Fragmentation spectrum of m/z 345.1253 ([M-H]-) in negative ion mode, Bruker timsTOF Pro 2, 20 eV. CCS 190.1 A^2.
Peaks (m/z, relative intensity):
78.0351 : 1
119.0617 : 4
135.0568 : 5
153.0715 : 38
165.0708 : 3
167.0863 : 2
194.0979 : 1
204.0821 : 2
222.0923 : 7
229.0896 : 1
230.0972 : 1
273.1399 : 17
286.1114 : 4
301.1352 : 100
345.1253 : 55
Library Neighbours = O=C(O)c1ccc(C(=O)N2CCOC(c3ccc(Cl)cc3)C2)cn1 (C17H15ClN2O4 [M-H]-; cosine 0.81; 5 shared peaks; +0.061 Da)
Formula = C21H18N2O3
Groups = carboxylic acid; amide; benzene ring; pyridine
Smiles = c1ccc(-c2ccccc2)c(CN(C)C(=O)c2ccc(C(=O)O)cn2)c1
